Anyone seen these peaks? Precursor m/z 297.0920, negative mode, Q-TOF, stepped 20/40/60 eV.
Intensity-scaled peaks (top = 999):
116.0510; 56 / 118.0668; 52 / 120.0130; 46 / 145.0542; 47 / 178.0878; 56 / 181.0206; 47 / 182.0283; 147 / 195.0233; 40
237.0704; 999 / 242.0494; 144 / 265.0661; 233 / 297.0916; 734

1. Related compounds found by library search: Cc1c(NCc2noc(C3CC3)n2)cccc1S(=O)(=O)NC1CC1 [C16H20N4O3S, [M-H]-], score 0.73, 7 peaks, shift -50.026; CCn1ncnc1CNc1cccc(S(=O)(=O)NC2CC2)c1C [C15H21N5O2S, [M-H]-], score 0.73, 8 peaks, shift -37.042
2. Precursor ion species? [M-H]-
3. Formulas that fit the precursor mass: C13H18N2O4S (+1.8 ppm), C18H15FO3 (-4.2 ppm), C13H21ClF2OS (+7.7 ppm); 44 CHNOPSFCl formulas within 10 ppm
4. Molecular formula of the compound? C13H18N2O4S
5. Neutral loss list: CH4O (methanol) to 265.0661
6. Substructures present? ester; methoxy; aniline nitrogen; sulfonamide; benzene ring
7. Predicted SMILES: C(Nc1cccc(S(=O)(=O)NC2CC2)c1C)C(=O)OC
